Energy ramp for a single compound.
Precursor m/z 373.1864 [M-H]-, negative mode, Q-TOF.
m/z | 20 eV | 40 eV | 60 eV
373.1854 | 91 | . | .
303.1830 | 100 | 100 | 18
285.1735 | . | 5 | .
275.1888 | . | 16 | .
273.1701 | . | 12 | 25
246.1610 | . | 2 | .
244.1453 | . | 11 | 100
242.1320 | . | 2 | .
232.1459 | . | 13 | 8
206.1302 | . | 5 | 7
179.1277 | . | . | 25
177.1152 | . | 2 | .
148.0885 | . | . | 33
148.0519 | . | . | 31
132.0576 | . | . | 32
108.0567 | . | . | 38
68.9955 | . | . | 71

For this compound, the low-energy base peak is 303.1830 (C16H23N4O2-) and the high-energy base peak is 244.1453 (C14H18N3O-).
- Top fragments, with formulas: 303.1830 C16H23N4O2-; 273.1701 C15H21N4O-; 244.1453 C14H18N3O-; 232.1459 C13H18N3O-; 148.0885 C8H10N3-; 148.0519 C7H6N3O-; 108.0567 C5H6N3-; 68.9955 CF3-
- Molecular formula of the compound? C17H25F3N4O2
- Common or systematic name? N-{3-[1-(3,3,3-trifluoro-2-hydroxypropyl)piperidin-3-yl]-1H-pyrazol-4-yl}cyclopentanecarboxamide
- Elucidated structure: O=C(Nc1c[nH]nc1C1CCCN(CC(O)C(F)(F)F)C1)C1CCCC1
